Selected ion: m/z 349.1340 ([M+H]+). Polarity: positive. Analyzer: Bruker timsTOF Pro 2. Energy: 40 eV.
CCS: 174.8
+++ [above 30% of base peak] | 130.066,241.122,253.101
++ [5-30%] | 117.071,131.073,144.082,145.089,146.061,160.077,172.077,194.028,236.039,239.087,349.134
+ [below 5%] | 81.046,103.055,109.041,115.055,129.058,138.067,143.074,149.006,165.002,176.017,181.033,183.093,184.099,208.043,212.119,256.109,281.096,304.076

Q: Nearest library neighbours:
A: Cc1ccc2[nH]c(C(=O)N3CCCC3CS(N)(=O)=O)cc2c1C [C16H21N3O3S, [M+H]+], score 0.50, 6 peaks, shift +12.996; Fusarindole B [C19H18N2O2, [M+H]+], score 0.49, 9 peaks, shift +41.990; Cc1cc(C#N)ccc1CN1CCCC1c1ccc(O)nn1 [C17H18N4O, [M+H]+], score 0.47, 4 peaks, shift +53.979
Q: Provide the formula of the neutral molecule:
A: C16H20N4O3S
Q: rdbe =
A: 9
Q: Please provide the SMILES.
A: CN(C)S(=O)(=O)c1cccc2c1CCN(C(=O)Cn1ccnc1)C2
